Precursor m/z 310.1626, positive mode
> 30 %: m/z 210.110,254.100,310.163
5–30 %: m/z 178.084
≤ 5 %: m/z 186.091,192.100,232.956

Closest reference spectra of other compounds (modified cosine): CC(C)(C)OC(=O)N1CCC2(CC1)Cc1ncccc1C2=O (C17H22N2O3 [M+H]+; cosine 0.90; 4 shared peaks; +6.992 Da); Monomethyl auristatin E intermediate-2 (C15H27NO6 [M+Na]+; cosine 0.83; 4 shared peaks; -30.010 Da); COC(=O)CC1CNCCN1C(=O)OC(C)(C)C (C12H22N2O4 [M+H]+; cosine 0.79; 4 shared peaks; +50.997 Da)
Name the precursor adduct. [M+Na]+
Formulas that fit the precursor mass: C10H21F4N5 (+0.2 ppm), C14H25NO5 (+0.4 ppm), C15H29NS2 (-2.7 ppm), C15H21N5O (-4.3 ppm)
Elemental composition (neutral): C14H25NO5
Can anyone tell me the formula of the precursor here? C14H25NNaO5+
Peak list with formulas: 254.100 C10H17NNaO5+, 210.110 C9H17NNaO3+, 178.084 C8H13NNaO2+
What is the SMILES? COC(=O)C(C)C(O)C1CCCN1C(=O)OC(C)(C)C
Compound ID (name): N-Boc-dolaproine-methyl
Instrument: Orbitrap ID-X
Energy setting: 20% (normalized)
